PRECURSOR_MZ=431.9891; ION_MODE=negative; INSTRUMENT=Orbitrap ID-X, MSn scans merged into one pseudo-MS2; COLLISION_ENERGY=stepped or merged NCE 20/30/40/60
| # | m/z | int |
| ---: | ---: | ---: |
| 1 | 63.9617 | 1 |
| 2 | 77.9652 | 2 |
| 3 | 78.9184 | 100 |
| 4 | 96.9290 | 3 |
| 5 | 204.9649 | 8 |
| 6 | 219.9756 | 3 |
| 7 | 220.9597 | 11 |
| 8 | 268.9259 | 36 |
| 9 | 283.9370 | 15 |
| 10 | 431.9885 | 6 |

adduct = [M-H]-
neutral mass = 432.9983
formula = C19H16BrNO4S
diagnostic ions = 78.9184 = bromide
groups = carboxylic acid, sulfonamide, benzene ring, aryl bromide
smiles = O=C(O)C(Cc1ccccc1)NS(=O)(=O)c1ccc(Br)c2ccccc12
